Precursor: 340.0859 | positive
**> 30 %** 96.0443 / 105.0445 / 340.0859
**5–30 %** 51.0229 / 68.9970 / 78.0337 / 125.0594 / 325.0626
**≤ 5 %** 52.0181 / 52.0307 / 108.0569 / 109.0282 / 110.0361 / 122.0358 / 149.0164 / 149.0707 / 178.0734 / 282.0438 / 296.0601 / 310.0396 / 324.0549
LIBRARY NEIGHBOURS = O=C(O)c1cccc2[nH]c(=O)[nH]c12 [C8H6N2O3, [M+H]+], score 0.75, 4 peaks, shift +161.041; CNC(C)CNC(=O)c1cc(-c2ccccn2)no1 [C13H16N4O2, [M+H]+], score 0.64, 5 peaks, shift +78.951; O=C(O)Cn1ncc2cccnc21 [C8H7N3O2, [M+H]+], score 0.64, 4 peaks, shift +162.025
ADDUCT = [M+H]+
FORMULA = C16H13N5O2S
SMILES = COc1cc(OC)cc(-c2nn3c(-c4ccccn4)nnc3s2)c1
INSTRUMENT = Orbitrap ID-X, MSn scans merged into one pseudo-MS2
COLLISION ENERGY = NCE 20/40/45/60 merged
